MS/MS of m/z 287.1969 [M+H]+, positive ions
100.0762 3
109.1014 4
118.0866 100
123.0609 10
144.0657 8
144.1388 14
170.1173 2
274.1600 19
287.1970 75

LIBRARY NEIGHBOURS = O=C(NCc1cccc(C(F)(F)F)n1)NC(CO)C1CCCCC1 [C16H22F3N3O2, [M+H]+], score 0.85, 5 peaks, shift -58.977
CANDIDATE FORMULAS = C14H26N2O4 (+1.3 ppm), C12H23FN6O (-7.4 ppm), C14H26F4O (-8.2 ppm), C12H25F3N2O2 (+9.8 ppm); 8 CHNOPSFCl formulas within 10 ppm
FORMULA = C14H26N2O4
PRECURSOR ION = C14H27N2O4+
SMILES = CC1(C)CCC(CNC(=O)N2CCOCC2CO)OC1
INSTRUMENT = Bruker timsTOF Pro 2
COLLISION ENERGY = 20 eV
CCS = 170.9
